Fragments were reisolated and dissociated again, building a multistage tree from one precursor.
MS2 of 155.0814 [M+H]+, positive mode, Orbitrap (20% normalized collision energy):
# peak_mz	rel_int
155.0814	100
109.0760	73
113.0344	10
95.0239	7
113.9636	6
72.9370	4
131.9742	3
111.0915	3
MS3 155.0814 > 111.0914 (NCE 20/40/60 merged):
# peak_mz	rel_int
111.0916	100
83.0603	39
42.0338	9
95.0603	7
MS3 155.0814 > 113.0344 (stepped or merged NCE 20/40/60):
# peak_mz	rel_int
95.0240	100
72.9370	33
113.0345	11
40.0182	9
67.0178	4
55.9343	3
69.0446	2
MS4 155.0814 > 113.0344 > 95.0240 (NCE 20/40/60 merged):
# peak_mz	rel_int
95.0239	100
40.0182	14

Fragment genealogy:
C7H11N2O2+ -(CO2)-> C6H11N2+
C7H11N2O2+ -(C3H6)-> C4H5N2O2+ -(H2O)-> C4H3N2O+
formula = C7H10N2O2
smiles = Cc1n[nH]c(C)c1CC(=O)O
